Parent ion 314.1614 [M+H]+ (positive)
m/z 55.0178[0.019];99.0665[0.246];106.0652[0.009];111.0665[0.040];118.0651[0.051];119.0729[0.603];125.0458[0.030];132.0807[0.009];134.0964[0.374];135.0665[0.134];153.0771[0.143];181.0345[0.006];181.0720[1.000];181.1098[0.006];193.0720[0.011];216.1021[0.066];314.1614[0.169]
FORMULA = C16H19N5O2
PRECURSOR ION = C16H20N5O2+
FRAGMENTS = 216.1021 C13H14NO2+; 181.0720 C7H9N4O2+; 153.0771 C6H9N4O+; 135.0665 C6H7N4+; 134.0964 C9H12N+; 119.0729 C8H9N+; 118.0651 C8H8N+; 99.0665 C3H7N4+
SMILES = CCc1ccccc1N1CC(C(=O)Nc2n[nH]c(C)n2)CC1=O
INSTRUMENT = Orbitrap ID-X
COLLISION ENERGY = merged NCE 15/20/60
